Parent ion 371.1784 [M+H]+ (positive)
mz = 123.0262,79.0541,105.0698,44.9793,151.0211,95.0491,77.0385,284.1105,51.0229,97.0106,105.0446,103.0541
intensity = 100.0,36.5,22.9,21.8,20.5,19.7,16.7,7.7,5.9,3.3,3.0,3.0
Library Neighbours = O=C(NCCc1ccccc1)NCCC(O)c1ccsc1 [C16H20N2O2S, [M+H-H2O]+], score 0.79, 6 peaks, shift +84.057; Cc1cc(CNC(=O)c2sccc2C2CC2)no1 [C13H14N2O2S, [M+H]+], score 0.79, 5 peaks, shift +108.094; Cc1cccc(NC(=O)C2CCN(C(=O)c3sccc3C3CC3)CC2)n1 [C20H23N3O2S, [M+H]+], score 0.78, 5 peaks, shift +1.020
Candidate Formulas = C21H26N2O2S (-1.0 ppm), C18H24F2N2O4 (+1.9 ppm), C14H26N8S2 (-2.9 ppm); 34 CHNOPSFCl formulas within 5 ppm
Formula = C21H26N2O2S
Rdbe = 10
Smiles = Cc1cccc(C(CNC(=O)c2sccc2C2CC2)N2CCOCC2)c1
Instrument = Orbitrap ID-X, MSn scans merged into one pseudo-MS2
Collision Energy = stepped or merged NCE 20/30/40/60
